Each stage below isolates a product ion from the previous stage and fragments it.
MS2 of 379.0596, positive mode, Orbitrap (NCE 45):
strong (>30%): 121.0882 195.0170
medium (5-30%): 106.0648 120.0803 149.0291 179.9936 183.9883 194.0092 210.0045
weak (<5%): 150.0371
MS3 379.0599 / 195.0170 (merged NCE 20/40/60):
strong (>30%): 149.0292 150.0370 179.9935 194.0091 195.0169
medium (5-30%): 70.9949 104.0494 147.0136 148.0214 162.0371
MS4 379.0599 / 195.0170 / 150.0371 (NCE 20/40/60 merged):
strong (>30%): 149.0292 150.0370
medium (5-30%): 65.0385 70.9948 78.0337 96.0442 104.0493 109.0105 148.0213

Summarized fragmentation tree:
C17H19N2O2S3+, minus C8H10NO2S gives C9H9NS2+, minus CHS gives C8H8NS+
Q: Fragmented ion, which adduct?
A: [M+H]+
Q: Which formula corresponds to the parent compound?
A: C17H18N2O2S3
Q: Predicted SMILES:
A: O=S(=O)(Nc1ccccc1CC)c1cc(-c2nc(C)cs2)sc1C
